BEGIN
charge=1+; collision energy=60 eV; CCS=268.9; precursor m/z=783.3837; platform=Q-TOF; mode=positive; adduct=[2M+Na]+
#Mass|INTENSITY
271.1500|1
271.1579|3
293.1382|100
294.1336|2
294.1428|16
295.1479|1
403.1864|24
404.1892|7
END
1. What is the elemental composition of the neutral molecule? C20H24N6O2
2. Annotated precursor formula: C40H48N12NaO4+
3. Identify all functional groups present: amide; tertiary amine; benzene ring; piperazine; pyrazole
4. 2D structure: c1ccc2c(CC(=O)N3CCN(C)C(c4nc(C5CC5)no4)C3)nn(C)c2c1
